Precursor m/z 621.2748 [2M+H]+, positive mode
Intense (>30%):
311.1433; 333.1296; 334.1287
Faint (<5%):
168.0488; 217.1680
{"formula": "C15H22N2O3S", "smiles": "CCCS(=O)(=O)NC1CCCN(C(=O)c2ccccc2)C1", "instrument": "Bruker timsTOF Pro 2", "collision_energy": "20 eV", "ccs": "242.9"}
